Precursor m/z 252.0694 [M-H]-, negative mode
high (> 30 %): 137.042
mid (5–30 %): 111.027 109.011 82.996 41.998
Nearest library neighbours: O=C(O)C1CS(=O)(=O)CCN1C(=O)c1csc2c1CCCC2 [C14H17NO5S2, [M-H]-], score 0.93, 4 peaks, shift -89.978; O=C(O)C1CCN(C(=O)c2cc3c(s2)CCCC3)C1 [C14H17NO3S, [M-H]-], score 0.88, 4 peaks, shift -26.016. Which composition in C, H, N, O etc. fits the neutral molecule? C12H15NO3S. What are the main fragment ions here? 137.042 C8H9S-, 111.027 C6H7S-, 109.011 C6H5S-, 82.996 C4H3S-, 41.998 CNO-. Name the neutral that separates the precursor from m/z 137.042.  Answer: C4H5NO3. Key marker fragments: 41.998 = cyanate. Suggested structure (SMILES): CC(NC(=O)c1csc2c1CCCC2)C(=O)O. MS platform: Orbitrap ID-X. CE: NCE 60%.
